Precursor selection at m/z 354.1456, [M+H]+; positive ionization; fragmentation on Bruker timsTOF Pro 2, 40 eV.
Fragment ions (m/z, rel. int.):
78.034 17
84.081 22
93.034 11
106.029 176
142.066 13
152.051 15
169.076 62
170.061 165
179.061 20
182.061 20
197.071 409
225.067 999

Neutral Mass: 353.1376
Diagnostic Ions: 84.081 = tetrahydropyridinium (piperidine type)
Formula: C19H19N3O4
Smiles: O=C(Nc1cccc(C(=O)N2CCCCC2C(=O)O)c1)c1cccnc1
